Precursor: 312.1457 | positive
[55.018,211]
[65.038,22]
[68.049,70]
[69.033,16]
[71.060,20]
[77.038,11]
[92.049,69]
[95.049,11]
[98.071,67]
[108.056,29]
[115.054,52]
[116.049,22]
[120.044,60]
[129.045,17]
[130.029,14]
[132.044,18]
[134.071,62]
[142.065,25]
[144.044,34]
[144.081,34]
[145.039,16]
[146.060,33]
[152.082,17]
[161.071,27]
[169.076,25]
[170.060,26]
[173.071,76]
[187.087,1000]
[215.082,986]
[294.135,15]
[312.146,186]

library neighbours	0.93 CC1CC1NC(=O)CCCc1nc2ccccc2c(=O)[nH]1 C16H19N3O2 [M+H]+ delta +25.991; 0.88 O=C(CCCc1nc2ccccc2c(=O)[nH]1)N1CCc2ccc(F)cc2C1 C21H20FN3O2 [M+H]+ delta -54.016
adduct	[M+H]+
formula	C16H17N5O2
precursor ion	C16H18N5O2+
fragments	215.082 C12H11N2O2+; 187.087 C11H11N2O+; 55.018 C3H3O+
smiles	Cn1cc(NC(=O)CCCc2nc(=O)c3ccccc3[nH]2)cn1
instrument	Orbitrap ID-X, MSn scans merged into one pseudo-MS2
collision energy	merged NCE 20/30/40/60
